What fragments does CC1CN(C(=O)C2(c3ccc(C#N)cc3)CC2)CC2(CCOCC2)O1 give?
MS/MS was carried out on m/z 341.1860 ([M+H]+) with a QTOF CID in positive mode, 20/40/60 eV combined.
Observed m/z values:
mass/charge	RelativeIntensity	label
97.065	0.10	C6H9O+
115.054	0.55	C9H7+
116.051	0.28	C8H6N+
140.050	0.20	C10H6N+
142.066	1.00	C10H8N+
154.123	0.09	C9H16NO+
170.060	0.10	C11H8NO+
227.118	0.06	C14H15N2O+
228.103	0.03	C14H14NO2+
245.129	0.06	C14H17N2O2+
323.175	0.07	C20H23N2O2+
341.187	0.94	C20H25N2O3+
CCS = 184.9
